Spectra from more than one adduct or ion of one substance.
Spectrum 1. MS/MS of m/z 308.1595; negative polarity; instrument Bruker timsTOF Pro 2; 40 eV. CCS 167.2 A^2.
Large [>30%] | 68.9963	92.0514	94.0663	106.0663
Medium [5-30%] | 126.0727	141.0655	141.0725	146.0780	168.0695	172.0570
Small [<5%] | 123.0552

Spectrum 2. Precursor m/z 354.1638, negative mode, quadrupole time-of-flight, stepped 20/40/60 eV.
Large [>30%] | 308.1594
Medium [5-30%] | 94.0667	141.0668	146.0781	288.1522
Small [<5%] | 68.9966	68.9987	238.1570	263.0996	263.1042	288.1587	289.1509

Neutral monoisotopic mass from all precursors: 309.1668 from 308.1595 as [M-H]-, 309.1656 from 354.1638 as [M+HCOO]-.
1. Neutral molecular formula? C13H22F3N3O2
2. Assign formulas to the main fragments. from the [M+HCOO]- precursor, 308.1594 C13H21F3N3O2-; 288.1522 C13H20F2N3O2-; 146.0781 C7H10F2N-; 141.0668 C6H9N2O2-; 94.0667 C6H8N-
3. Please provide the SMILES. CC(NC(=O)NC(C1CCCC1)C(F)(F)F)C(=O)N(C)C
